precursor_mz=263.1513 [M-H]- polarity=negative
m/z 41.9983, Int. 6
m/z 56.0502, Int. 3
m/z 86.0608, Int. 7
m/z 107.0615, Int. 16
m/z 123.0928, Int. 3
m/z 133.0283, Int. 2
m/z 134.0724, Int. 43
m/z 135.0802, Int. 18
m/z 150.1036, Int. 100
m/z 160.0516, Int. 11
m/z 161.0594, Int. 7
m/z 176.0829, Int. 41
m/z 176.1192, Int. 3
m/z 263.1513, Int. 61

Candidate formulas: C13H20N4O2 (-0.2 ppm), C10H21FN4O3 (-4.5 ppm), C12H24O6 (+4.9 ppm); 5 CHNOPSFCl formulas within 5 ppm. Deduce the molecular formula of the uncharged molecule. C13H20N4O2. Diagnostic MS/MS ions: 41.9983 = cyanate. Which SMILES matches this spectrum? CC(C)(C)c1ncc(NC(=O)N2CCOCC2)cn1. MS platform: Orbitrap ID-X, MSn scans merged into one pseudo-MS2. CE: stepped or merged NCE 20/40/45/60.
